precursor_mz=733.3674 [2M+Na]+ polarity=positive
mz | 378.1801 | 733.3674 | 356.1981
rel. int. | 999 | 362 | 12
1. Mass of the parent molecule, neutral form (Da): 355.1896
2. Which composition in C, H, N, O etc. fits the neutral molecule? C20H25N3O3
3. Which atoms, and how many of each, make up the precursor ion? C40H50N6NaO6+
4. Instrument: Bruker timsTOF Pro 2
5. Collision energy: 20 eV
6. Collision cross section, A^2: 258.2
